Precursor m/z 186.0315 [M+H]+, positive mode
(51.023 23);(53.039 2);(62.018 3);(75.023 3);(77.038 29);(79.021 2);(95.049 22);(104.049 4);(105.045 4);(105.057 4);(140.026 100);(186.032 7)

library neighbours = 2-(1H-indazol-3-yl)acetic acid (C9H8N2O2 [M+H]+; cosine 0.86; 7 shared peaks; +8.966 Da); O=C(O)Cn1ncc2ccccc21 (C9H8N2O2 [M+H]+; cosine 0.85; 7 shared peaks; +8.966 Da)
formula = C8H8ClNO2
precursor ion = C8H9ClNO2+
diagnostic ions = 77.038 = phenyl
smiles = c1(Cl)ccccc1NCC(=O)O
name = 2-[(2-chlorophenyl)amino]acetic acid
instrument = Orbitrap ID-X, MSn scans merged into one pseudo-MS2
collision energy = stepped or merged NCE 15/20/40/60
